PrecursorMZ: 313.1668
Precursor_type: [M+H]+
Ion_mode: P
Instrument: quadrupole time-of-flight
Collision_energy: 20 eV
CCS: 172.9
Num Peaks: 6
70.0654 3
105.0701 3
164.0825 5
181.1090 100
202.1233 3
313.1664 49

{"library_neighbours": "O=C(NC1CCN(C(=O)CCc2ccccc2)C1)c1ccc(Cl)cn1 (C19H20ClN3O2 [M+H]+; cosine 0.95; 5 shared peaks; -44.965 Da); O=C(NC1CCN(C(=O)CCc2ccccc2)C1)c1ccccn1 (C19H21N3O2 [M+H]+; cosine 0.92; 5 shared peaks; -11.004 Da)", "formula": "C17H20N4O2", "groups": "amide; benzene ring; pyrrolidine; pyrazole", "smiles": "N1(C(=O)CCc2ccccc2)CCC(NC(=O)c2cc[nH]n2)C1"}
